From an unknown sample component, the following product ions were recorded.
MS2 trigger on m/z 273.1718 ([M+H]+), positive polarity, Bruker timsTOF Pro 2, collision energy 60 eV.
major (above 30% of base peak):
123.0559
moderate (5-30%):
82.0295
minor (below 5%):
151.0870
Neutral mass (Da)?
272.1637
Composition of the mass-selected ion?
C15H21N4O+
For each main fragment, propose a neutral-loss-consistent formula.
151.0870 C8H11N2O+; 123.0559 C6H7N2O+
Can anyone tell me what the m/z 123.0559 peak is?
C6H7N2O+
Proposed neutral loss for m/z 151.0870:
C7H10N2
Provide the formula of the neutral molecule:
C15H20N4O
Sum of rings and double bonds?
8
Please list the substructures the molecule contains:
amide; pyridine; pyrazole
Suggested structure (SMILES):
CCn1nc(C)c(C(=O)NC(C)c2ccccn2)c1C
